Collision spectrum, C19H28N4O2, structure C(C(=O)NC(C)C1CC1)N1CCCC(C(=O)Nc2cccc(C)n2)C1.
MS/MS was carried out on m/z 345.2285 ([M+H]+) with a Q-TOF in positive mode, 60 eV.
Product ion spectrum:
HIGH [> 30 %]	92.051 [C6H6N+] 121.077 [C7H9N2+] 124.076 [C7H10NO+]
MID [5–30 %]	94.066 [C6H8N+] 96.082 [C6H10N+] 109.077 [C6H9N2+] 135.056 [C7H7N2O+] 147.092 [C9H11N2+]
